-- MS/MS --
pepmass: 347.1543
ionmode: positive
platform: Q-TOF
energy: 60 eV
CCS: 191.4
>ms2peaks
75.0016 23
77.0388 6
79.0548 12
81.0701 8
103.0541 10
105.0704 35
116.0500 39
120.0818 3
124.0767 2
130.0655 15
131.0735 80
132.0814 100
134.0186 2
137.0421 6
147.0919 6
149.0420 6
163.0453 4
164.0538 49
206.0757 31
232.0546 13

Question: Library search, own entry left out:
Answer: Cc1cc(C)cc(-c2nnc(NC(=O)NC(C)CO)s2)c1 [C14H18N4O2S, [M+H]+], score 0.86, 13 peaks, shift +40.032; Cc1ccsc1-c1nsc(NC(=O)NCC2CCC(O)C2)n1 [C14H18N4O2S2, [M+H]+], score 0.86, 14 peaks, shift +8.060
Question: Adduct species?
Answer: [M+H]+
Question: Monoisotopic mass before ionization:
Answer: 346.1463
Question: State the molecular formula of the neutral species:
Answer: C17H22N4O2S
Question: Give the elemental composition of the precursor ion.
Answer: C17H23N4O2S+
Question: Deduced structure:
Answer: OC1CCC(CNC(=O)Nc2nnc(-c3cc(C)cc(C)c3)s2)C1
Question: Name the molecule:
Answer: 3-[5-(3,5-dimethylphenyl)-1,3,4-thiadiazol-2-yl]-1-[(3-hydroxycyclopentyl)methyl]urea
